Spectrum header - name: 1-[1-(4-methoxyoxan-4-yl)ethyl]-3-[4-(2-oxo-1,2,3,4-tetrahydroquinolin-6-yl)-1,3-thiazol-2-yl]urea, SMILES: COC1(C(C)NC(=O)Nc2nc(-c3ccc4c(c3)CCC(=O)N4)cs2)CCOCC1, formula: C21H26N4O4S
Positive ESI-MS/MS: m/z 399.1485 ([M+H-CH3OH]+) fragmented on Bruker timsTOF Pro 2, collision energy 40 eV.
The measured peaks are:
mz:246.070 int:100; mz:272.046 int:39; mz:247.080 int:12; mz:247.068 int:11; mz:247.062 int:5; mz:204.049 int:4; mz:247.058 int:4; mz:289.078 int:4
Collision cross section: 203.7
